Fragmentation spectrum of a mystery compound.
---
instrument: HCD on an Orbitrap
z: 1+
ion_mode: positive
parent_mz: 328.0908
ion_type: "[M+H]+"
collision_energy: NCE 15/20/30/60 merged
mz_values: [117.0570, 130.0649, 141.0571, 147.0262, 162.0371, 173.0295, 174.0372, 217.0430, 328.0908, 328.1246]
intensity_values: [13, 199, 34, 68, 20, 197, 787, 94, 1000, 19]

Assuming [M+H]+, subtracting the adduct gives 328.0908 - 1.0073 = 327.0835 Da for the neutral.
Only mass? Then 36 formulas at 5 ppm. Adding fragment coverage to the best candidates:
C7H18ClF3N5O2P -1.1 ppm, 97%
C14H12F3N3O3 +1.4 ppm, 100%
C17H14FN3OS -1.9 ppm, 100%
C12H17N5O2S2 +3.5 ppm, 100%
Equally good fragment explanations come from C17H14FN3OS and C14H12F3N3O3. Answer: C17H14FN3OS, with -1.9 ppm error and RDBE 12.
Explained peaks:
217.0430 C11H9N2OS+, loss of C6H6FN
174.0372 C10H8NS+, loss of C7H7FN2O
173.0295 C10H7NS+, loss of C7H8FN2O
Spectrum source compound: O=C(NCc1cccnc1-c1cccs1)Nc1ccccc1F, C17H14FN3OS.
